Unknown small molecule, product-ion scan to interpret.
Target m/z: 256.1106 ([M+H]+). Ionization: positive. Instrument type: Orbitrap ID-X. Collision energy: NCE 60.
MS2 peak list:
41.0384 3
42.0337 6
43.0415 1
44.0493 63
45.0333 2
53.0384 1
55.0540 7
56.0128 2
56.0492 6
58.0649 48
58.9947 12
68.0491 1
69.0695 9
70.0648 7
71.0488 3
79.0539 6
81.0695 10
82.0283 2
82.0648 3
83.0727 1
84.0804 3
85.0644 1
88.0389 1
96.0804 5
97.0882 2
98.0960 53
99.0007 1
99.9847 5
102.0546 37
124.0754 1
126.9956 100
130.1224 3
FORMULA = C11H17N3O2S
SMILES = COC1CCCN(C(=O)Nc2nccs2)CC1
